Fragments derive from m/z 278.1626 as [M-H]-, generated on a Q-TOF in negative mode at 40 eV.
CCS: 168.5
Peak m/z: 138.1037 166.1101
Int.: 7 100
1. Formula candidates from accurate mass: C13H21N5O2 (+1.3 ppm), C10H22FN5O3 (-2.8 ppm), C13H29NOS2 (+2.9 ppm), C11H26N3O3P (-4.7 ppm); 7 CHNOPSFCl formulas within 10 ppm
2. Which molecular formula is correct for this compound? C13H21N5O2
3. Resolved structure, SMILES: O=C(CC1(O)CCC1)N1CCCCC1Cc1nn[nH]n1
4. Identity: 2-(1-hydroxycyclobutyl)-1-{2-[(2H-1,2,3,4-tetrazol-5-yl)methyl]piperidin-1-yl}ethan-1-one
